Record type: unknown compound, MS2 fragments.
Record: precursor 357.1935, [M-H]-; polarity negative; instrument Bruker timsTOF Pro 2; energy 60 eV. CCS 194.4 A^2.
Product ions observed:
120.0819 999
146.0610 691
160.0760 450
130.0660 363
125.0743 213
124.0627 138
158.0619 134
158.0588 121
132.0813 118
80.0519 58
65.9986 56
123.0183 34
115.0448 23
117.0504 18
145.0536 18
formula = C19H26N4O3
smiles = Cc1cccc(NC(=O)CN(C)CC(=O)Nc2cc(C(C)C)no2)c1C
